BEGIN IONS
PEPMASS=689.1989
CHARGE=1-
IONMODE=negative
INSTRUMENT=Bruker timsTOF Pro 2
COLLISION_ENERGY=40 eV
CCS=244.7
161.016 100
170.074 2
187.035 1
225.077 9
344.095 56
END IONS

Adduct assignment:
[2M-H]-
Best-fit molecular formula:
C16H13F2N5O2
Any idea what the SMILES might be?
O=C(c1ocnc1C(F)F)N1CCc2nc[nH]c2C1c1cccnc1
